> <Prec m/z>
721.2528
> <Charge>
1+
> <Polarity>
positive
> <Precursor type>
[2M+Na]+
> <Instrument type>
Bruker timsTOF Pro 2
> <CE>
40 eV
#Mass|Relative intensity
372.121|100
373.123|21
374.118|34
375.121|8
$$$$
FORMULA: C16H20ClN5O2
